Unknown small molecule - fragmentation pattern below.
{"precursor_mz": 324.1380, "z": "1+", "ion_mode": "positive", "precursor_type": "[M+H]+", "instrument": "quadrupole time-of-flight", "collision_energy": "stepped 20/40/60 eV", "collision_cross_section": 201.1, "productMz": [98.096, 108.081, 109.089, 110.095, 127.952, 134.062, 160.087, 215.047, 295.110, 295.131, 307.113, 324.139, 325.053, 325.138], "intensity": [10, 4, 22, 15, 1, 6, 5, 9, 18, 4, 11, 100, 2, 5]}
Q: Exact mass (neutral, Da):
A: 323.1304
Q: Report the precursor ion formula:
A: C15H22N3O3S+
Q: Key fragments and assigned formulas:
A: 307.113 C15H19N2O3S+, 295.110 C14H19N2O3S+, 215.047 C8H11N2O3S+, 134.062 C5H12NOS+, 110.095 C7H12N+, 109.089 C7H11N+, 108.081 C7H10N+, 98.096 C6H12N+
Q: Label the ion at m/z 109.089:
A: C7H11N+
Q: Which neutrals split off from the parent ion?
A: H3N (ammonia) to 307.113
Q: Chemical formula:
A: C15H21N3O3S
Q: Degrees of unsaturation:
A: 7
Q: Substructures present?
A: amide; secondary amine; sulfonamide; benzene ring; piperidine
Q: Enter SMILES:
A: CNC(=O)c1ccc(S(=O)(=O)NC2CC23CCNCC3)cc1
